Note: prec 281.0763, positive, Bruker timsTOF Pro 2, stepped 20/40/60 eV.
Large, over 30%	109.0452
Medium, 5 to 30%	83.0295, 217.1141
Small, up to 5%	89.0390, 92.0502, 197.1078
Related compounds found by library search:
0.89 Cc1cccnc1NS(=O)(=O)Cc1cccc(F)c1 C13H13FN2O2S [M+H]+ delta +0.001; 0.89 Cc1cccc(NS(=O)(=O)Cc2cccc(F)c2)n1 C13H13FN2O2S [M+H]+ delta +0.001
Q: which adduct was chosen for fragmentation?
[M+H]+
Formula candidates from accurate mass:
C14H17O2PS (+1.2 ppm), C7H13ClN6O4 (+1.2 ppm), C11H18FO3PS (-2.9 ppm), C13H13FN2O2S (+3.0 ppm), C13H16N2OS2 (-4.9 ppm); 44 CHNOPSFCl formulas within 10 ppm
Determine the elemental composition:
C13H13FN2O2S
Please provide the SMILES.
C(c1ccc(F)cc1)S(=O)(=O)Nc1cc(C)ccn1
Name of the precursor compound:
1-(4-fluorophenyl)-N-(4-methylpyridin-2-yl)methanesulfonamide
